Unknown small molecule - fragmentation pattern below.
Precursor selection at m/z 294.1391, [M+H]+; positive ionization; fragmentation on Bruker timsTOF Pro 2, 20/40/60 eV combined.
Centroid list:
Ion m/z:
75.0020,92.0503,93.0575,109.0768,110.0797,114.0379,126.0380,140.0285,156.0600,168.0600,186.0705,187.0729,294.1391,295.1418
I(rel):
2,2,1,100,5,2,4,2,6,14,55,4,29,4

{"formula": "C13H19N5OS", "groups": "aniline nitrogen, imidazole", "smiles": "Cc1nc(CNc2nc(C3CCOCC3)ns2)[nH]c1C"}
